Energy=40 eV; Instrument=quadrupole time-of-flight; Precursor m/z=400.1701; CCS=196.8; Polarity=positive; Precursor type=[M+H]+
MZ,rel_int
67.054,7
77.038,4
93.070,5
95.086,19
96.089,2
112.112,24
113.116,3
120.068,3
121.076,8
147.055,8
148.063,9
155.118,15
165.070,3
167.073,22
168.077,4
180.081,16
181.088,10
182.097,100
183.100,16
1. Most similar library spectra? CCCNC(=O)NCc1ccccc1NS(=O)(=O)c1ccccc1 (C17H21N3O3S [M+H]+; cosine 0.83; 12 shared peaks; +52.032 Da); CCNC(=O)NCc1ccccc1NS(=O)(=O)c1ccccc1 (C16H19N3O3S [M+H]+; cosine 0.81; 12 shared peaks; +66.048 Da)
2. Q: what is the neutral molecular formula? C21H25N3O3S
3. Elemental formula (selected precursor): C21H26N3O3S+
4. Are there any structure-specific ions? 77.038 = phenyl
5. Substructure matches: aniline nitrogen, sulfonamide, urea, benzene ring
6. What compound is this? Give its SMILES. O=C(NCc1ccccc1NS(=O)(=O)c1ccccc1)N1CC(CC2CC2)C1
